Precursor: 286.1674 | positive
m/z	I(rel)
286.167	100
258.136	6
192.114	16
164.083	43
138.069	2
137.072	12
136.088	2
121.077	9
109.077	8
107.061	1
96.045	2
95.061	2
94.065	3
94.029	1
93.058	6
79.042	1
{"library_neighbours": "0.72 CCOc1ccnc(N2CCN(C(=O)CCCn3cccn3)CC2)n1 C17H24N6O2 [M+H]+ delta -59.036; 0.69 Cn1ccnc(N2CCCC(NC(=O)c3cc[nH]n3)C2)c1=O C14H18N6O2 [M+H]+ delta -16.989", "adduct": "[M+H]+", "formula": "C15H19N5O", "precursor_ion": "C15H20N5O+", "name": "4-ethoxy-6-[4-(pyridin-4-yl)piperazin-1-yl]pyrimidine", "smiles": "CCOc1cc(N2CCN(c3ccncc3)CC2)ncn1", "instrument": "Bruker timsTOF Pro 2", "collision_energy": "20/40/60 eV combined"}
